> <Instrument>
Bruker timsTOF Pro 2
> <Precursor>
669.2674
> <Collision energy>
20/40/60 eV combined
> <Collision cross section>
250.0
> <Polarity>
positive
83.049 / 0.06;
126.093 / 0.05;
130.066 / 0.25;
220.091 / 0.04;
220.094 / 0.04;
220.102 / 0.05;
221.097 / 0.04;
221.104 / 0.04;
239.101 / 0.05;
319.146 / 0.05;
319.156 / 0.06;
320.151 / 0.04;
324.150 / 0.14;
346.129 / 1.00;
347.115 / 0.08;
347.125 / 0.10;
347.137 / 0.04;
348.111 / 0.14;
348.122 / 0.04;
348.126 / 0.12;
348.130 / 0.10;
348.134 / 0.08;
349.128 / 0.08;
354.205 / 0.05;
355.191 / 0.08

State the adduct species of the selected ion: [2M+Na]+
Anyone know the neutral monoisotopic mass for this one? 323.1401
Which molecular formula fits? C16H22ClN3O2
Precursor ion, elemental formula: C32H44Cl2N6NaO4+
Q: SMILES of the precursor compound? Cc1cc(Cl)ccc1NC(=O)CN1CCNC(=O)CC1(C)C
